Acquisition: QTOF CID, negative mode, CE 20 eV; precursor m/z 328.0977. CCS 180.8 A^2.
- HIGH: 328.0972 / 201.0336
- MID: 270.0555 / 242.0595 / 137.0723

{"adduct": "[M-H]-", "formula": "C13H19N3O5S", "fragments": "270.0555 C10H12N3O4S-, 242.0595 C9H12N3O3S-, 201.0336 C7H9N2O3S-, 137.0723 C7H9N2O-", "smiles": "C=C(C)CC(NS(=O)(=O)c1cnn(C2CCOC2)c1)C(=O)O"}
